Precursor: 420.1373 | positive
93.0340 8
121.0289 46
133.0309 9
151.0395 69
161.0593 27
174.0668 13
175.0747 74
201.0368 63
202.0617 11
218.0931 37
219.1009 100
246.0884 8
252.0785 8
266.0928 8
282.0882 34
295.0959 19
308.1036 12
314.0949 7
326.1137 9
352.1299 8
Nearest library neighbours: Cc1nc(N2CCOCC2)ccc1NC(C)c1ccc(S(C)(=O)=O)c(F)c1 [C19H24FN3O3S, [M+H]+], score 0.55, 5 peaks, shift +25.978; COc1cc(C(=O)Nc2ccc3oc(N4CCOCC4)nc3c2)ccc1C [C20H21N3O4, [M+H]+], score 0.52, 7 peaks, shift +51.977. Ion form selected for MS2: [M+H]+. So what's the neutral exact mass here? 419.1293. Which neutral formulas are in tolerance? C20H19F2N3O5 (+1.8 ppm), C26H17N3O3 (+7.2 ppm), C25H19F2NO3 (-7.8 ppm); 184 CHNOPSFCl formulas within 10 ppm. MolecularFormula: C20H19F2N3O5. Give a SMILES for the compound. c1cc(C(=O)Nc2ccc3oc(N4CCOCC4)nc3c2)cc(OC)c1OC(F)F. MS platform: Bruker timsTOF Pro 2. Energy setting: 60 eV. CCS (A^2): 209.8.
